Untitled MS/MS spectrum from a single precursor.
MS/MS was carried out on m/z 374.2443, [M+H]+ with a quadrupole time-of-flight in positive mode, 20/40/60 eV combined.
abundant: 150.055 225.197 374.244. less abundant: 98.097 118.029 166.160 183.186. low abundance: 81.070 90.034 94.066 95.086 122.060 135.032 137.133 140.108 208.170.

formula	C21H31N3O3
smiles	COc1ccc(CC(=O)N2CCC(C3CCCCCN3C(C)=O)CC2)nc1
name	1-[4-(1-acetylazepan-2-yl)piperidin-1-yl]-2-(5-methoxypyridin-2-yl)ethan-1-one
